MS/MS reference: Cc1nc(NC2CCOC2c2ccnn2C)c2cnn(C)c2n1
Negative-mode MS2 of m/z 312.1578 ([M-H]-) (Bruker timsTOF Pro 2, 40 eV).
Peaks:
81.0462, Intensität 0.12 [C4H5N2-]; 121.0520, Intensität 0.25; 162.0784, Intensität 1.00 [C7H8N5-]; 175.0989, Intensität 0.09 [C9H11N4-]; 185.0703, Intensität 0.05; 202.1095, Intensität 0.07 [C10H12N5-]; 312.1591, Intensität 0.06 [C15H18N7O-]
Collision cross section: 176.7
